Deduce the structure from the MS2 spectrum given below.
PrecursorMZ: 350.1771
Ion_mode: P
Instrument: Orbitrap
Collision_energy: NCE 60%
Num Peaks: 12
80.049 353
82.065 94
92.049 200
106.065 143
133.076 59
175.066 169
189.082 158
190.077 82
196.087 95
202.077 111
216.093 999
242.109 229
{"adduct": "[M+H]+", "formula": "C20H20FN5", "groups": "tertiary amine, benzene ring, pyridine, piperazine, pyrimidine, aryl fluoride", "smiles": "Fc1c(-c2ccccc2)ncnc1N1CCN(Cc2ccncc2)CC1"}
